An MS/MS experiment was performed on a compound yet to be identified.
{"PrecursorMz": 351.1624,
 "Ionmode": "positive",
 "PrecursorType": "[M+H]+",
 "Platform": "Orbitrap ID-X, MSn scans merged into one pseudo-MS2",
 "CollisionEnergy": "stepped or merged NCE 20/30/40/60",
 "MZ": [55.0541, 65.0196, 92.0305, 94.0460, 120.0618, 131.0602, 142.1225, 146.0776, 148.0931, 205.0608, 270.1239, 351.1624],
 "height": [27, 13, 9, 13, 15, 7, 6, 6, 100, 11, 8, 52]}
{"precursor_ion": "C17H21F2N4O2+", "formula": "C17H20F2N4O2", "groups": "amide; tertiary amine; pyridine; piperidine", "smiles": "FC(F)CN1CCC(NC(=O)c2coc(-c3ccnc(C)c3)n2)CC1"}
